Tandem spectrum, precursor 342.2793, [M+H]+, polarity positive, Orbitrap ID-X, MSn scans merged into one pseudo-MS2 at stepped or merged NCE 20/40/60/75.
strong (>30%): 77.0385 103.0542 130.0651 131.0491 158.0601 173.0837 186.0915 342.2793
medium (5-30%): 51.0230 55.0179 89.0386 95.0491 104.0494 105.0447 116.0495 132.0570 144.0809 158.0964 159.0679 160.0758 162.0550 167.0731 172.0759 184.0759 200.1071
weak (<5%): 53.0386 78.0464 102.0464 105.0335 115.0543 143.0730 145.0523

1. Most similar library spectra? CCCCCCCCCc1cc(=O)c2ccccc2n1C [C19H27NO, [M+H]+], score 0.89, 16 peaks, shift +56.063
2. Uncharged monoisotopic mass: 341.2719
3. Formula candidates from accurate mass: C23H35NO (+0.5 ppm), C13H33F2N7O (+1.6 ppm), C20H36FNO2 (-2.9 ppm), C18H35F4N (+4.3 ppm), C16H32FN7 (+5.0 ppm)
4. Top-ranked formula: C23H35NO
5. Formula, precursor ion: C23H36NO+
6. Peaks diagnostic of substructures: 77.0385 = phenyl
7. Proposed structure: CCCCCCCCCCCCCc1cc(=O)c2ccccc2n1C
8. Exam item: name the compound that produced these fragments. Dihydroevocarpine
9. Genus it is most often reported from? Tetradium
